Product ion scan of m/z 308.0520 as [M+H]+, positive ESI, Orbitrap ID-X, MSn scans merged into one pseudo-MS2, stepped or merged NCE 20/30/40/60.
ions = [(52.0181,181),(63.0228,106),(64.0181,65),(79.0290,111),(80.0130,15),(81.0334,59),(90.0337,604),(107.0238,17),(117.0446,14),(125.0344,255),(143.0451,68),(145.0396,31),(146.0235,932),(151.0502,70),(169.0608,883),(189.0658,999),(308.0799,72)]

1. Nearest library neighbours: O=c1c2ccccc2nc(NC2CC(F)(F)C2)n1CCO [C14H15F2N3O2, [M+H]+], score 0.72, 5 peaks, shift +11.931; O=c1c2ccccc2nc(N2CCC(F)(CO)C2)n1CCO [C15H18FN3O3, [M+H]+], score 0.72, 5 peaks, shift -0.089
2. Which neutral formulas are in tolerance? C13H13N3O2S2 (-0.6 ppm), C10H11F2N3O4S (+2.9 ppm), C11H14ClNO7 (-3.8 ppm), C7H10ClF4N5O2 (-3.9 ppm); 36 CHNOPSFCl formulas within 5 ppm
3. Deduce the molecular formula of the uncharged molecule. C13H13N3O2S2
4. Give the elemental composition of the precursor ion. C13H14N3O2S2+
5. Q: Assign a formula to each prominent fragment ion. 189.0658 C10H9N2O2+, 146.0235 C8H4NO2+, 52.0181 C3H2N+
6. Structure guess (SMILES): O=c1[nH]c2ccccc2c(=O)n1CCSC1=NCCS1
